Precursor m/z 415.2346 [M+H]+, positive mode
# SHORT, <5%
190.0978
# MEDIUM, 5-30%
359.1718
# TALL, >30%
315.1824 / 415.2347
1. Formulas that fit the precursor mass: C19H39FO4S2 (-0.1 ppm), C15H30N10O2S (-0.2 ppm), C22H36ClFN2S (+0.4 ppm), C22H30N4O4 (+1.5 ppm), C16H39N4O2PS2 (+5.1 ppm); 82 CHNOPSFCl formulas within 10 ppm
2. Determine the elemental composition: C22H30N4O4
3. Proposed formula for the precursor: C22H31N4O4+
4. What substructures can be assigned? carbamate; pyridine; piperidine
5. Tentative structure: Cc1cc(=O)c(-c2noc(C3CCN(C(=O)OC(C)(C)C)C(C)C3)n2)c2n1CCC2
6. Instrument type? Bruker timsTOF Pro 2
7. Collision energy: 20 eV
8. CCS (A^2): 210.9
